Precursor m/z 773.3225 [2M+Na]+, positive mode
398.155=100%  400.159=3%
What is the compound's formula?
C18H24F3NO4
PRECURSOR_FORMULA:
C36H48F6N2NaO8+
MS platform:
Bruker timsTOF Pro 2
Energy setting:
20 eV
Collision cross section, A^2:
270.6
